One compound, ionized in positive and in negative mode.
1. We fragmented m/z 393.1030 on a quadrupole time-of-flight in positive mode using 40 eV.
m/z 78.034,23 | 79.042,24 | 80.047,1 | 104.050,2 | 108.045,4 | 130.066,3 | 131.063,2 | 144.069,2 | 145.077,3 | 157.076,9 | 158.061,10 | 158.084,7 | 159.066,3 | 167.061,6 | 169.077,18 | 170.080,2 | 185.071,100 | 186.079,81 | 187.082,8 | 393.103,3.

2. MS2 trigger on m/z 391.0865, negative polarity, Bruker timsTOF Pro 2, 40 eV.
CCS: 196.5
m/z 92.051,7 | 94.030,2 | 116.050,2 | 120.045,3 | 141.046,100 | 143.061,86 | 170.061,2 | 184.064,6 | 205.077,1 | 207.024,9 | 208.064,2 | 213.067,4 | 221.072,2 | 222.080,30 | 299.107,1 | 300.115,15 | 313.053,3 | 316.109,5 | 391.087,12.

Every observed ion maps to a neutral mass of 392.0957 from 393.1030 as [M+H]+; 392.0938 from 391.0865 as [M-H]-.
- Candidate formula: C20H16N4O3S
- Which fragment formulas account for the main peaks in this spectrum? from the [M-H]- precursor, 207.024 C9H7N2O2S-; 184.064 C11H8N2O-; 143.061 C9H7N2-; 141.046 C9H5N2-; 92.051 C6H6N-
- Annotation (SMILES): O=S(=O)(Nc1ccc(Oc2ccccn2)cc1)c1cnn(-c2ccccc2)c1
- Title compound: 1-phenyl-N-[4-(pyridin-2-yloxy)phenyl]-1H-pyrazole-4-sulfonamide
